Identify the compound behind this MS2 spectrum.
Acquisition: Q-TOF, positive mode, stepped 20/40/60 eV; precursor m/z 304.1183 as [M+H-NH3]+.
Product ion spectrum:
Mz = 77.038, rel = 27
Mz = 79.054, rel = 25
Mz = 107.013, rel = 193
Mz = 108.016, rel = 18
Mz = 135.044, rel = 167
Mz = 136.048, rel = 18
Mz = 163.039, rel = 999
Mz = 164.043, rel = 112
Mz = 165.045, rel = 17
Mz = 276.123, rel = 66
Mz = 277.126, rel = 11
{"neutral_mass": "320.1372", "precursor_ion": "C16H18NO5+", "fragments": "276.123 C15H18NO4+, 163.039 C9H7O3+, 135.044 C8H7O2+, 107.013 C6H3O2+", "neutral_losses": "CO (carbon monoxide) to 276.123", "diagnostic_ions": "77.038 = phenyl", "formula": "C16H20N2O5", "rdbe": "8", "groups": "amide, methoxy, benzene ring, pyrrolidine", "name": "1-(2,3-dihydro-1,4-benzodioxine-6-carbonyl)-2-(methoxymethyl)pyrrolidine-2-carboxamide", "smiles": "COCC1(C(N)=O)CCCN1C(=O)c1ccc2c(c1)OCCO2"}
